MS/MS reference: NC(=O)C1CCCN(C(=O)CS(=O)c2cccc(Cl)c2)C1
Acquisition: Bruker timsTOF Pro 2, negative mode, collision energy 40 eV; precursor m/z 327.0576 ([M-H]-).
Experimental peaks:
126.038 | 4 (C6H8NS-); 126.998 | 6 (C4H3N2OS-); 127.089 | 100 (C6H11N2O-); 135.054 | 9; 150.997 | 72 (C6H3N2OS-); 153.066 | 2 (C7H9N2O2-); 153.068 | 3; 154.034 | 5 (C7H8NOS-); 154.973 | 4 (C7H4ClS-); 158.966 | 17; 158.976 | 3; 163.053 | 2; 169.043 | 4
